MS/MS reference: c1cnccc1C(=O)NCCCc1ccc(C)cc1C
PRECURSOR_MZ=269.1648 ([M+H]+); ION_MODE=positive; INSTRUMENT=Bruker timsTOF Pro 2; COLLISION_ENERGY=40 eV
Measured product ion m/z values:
over 30%:
79.042	80.050	93.058	96.045	106.029	119.086	123.056
5 to 30%:
137.071
Collision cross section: 166.0
